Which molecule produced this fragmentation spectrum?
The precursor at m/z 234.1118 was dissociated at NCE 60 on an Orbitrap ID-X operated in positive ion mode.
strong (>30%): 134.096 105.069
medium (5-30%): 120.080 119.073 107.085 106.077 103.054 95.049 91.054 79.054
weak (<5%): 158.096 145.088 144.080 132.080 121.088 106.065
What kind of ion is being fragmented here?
[M+H]+
Neutral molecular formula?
C13H15NO3
Identify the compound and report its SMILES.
Cc1cccc(N2CC(C(=O)O)CC2=O)c1C
